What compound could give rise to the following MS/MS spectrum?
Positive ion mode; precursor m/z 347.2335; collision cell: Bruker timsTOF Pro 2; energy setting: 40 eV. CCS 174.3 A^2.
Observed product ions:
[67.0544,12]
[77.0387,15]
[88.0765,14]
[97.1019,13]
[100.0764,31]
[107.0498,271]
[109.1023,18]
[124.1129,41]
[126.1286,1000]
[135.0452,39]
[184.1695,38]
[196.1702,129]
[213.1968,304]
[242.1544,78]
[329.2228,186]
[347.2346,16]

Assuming [M+H]+, what neutral mass results? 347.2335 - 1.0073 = 346.2262 Da.
Q: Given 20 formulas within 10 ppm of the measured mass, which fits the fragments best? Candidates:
C20H30N2O3 +1.7 ppm, 100%
C14H31N6O2P +4.7 ppm, 98%
C13H27FN8O2 +6.1 ppm, 98%
C16H26N8O +9.4 ppm, 100%
No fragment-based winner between C20H30N2O3 and C16H26N8O; C20H30N2O3 is assigned (+1.7 ppm, RDBE 7).
Annotated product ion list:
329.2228 C20H29N2O2+, loss of water (H2O)
242.1544 C16H20NO+, loss of C4H11NO2
213.1968 C12H25N2O+, loss of C8H6O2
196.1702 C12H22NO+, loss of C8H9NO2
184.1695 C11H22NO+, loss of C9H9NO2
135.0452 C8H7O2+, loss of C12H24N2O
126.1286 C8H16N+, loss of C12H15NO3
124.1129 C8H14N+, loss of C12H17NO3
107.0498 C7H7O+, loss of C13H24N2O2
Compound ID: 2-(2-hydroxyphenyl)-1-{4-[3-(morpholin-4-yl)propyl]piperidin-1-yl}ethan-1-one; molecular formula C20H30N2O3; SMILES O=C(Cc1ccccc1O)N1CCC(CCCN2CCOCC2)CC1
